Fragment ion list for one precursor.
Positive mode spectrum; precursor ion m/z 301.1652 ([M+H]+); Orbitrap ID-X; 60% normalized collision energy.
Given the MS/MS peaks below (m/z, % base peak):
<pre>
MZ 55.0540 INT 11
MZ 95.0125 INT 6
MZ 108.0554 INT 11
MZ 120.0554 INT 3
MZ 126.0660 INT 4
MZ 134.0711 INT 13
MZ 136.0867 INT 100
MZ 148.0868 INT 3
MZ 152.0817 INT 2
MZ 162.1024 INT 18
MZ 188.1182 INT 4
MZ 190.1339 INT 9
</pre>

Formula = C16H20N4O2
Smiles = O=C(NC1CCN(c2cc(C3CC3)[nH]n2)CC1)c1ccco1
